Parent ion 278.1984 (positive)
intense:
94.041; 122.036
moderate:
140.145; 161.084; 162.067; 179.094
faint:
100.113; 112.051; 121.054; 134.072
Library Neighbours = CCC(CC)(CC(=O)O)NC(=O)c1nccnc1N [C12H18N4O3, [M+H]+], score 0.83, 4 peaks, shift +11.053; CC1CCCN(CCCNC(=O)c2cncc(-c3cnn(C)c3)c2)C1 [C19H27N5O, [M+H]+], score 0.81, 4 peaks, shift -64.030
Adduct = [M+H]+
Formula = C14H23N5O
Smiles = CC1CCCN(C(C)CNC(=O)c2nccnc2N)C1
Name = 3-amino-N-[2-(3-methylpiperidin-1-yl)propyl]pyrazine-2-carboxamide
Instrument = Bruker timsTOF Pro 2
Collision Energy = 40 eV
Ccs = 165.7
